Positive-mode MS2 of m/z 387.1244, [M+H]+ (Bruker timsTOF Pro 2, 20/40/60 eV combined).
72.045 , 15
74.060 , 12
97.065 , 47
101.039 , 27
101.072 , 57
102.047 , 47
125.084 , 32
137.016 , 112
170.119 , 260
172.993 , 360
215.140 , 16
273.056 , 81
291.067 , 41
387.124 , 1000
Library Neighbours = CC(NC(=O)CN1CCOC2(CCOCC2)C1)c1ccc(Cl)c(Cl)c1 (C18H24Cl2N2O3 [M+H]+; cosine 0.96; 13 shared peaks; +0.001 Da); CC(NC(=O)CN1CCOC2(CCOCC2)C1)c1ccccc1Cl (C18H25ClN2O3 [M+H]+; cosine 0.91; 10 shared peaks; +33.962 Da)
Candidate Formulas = C18H24Cl2N2O3 (+1.9 ppm), C21H22O5S (-4.3 ppm), C14H19F5N4OS (-7.4 ppm); 146 CHNOPSFCl formulas within 10 ppm
Formula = C18H24Cl2N2O3
Rdbe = 7
Smiles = CC(NC(=O)CN1CCOC2(CCOCC2)C1)c1ccc(Cl)cc1Cl
